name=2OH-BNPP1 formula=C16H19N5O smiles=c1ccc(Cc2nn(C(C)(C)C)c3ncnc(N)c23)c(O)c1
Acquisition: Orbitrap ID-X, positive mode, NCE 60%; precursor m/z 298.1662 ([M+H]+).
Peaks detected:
57.045 5
93.044 2
107.049 6 C7H7O+
121.051 2
136.062 4 C5H6N5+
148.062 100 C6H6N5+
149.070 9 C6H7N5+
242.104 10 C12H12N5O+
